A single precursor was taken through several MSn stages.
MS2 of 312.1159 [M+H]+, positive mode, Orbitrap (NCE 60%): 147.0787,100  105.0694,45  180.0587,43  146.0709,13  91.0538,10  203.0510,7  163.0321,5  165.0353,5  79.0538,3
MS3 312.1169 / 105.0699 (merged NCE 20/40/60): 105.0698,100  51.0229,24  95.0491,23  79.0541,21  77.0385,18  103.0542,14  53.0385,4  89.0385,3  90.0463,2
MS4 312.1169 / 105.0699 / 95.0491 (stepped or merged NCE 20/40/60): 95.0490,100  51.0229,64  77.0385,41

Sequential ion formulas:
C17H18N3OS+, minus C9H9N3OS gives C8H9+
Q: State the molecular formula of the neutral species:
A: C17H17N3OS
Q: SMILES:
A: Cc1sc(-c2ccn[nH]2)cc1NC(=O)CCc1ccccc1
Q: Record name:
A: N-[2-METHYL-5-(1H-PYRAZOL-5-YL)THIOPHEN-3-YL]-3-PHENYLPROPANAMIDE
